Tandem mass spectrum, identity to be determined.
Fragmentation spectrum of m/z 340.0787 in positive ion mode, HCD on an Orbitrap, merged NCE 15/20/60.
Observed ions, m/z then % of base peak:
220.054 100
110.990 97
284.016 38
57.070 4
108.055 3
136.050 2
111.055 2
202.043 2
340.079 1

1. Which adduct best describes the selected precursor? [M+H]+
2. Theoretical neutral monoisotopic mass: 339.0711
3. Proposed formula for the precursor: C14H18N3O3S2+
4. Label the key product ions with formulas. 284.016 C10H10N3O3S2+; 220.054 C10H10N3OS+; 110.990 C5H3OS+; 57.070 C4H9+
5. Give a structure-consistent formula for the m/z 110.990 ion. C5H3OS+
6. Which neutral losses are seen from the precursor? C4H8 (butene) to 284.016
7. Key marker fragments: 57.070 = butyl cation
8. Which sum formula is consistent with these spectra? C14H17N3O3S2
9. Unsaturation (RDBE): 8
10. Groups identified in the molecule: amide, thiophene, pyrazole
11. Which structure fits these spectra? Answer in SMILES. CC(C)(C)n1nc2c(c1NC(=O)c1cccs1)CS(=O)(=O)C2
